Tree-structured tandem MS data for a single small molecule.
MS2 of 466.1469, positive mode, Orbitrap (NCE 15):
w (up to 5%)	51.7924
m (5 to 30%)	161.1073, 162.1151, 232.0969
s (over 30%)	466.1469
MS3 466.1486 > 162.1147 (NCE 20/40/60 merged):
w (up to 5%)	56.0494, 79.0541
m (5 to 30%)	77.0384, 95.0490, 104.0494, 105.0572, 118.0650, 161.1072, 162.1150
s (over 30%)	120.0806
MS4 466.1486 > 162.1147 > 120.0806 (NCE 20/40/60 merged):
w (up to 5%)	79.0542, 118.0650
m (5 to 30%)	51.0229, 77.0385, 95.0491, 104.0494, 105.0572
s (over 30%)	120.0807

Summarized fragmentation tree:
C21H28N3O5S2+ -(C11H14NO5S2)-> C10H14N2+ -(C2H4N)-> C8H10N+
1. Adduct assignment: [M+H]+
2. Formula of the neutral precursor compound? C21H27N3O5S2
3. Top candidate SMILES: COc1ccc(N2CCCCS2(=O)=O)cc1S(=O)(=O)N1CCN(c2ccccc2)CC1
